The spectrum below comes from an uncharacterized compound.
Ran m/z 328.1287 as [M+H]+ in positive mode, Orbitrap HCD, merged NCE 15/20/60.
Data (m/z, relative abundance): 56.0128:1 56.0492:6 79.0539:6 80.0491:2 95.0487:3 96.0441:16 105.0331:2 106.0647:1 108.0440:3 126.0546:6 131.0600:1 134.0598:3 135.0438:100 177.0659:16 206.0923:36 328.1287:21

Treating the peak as [M+H]+ leaves a neutral of 328.1287 - 1.0073 = 327.1214 Da.
My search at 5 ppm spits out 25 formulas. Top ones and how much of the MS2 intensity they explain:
C12H18ClN7O2 +1.1 ppm, 100%
C17H17N3O4 -1.5 ppm, 100%
C11H18N7O3P +1.7 ppm, 100%
C10H14FN9O3 +3.2 ppm, 100%
C10H17N9O2S -3.6 ppm, 100%
Rather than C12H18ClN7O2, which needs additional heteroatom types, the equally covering C17H17N3O4 is selected (-1.5 ppm, RDBE 11).
Can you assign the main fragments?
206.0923 C10H12N3O2+, loss of C7H6O2
177.0659 C9H9N2O2+, loss of C8H9NO2
135.0438 C8H7O2+, loss of C9H11N3O2; methylenedioxybenzyl or methoxybenzoyl
96.0441 C5H6NO+, loss of C12H12N2O3
95.0487 C6H7O+, loss of C11H11N3O3
79.0539 C6H7+, loss of C11H11N3O4
56.0492 C3H6N+, loss of C14H12N2O4
Hence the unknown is O=C(NCc1ccc2c(c1)OCO2)N1CC(Oc2cccnc2)C1, corresponding to C17H17N3O4.
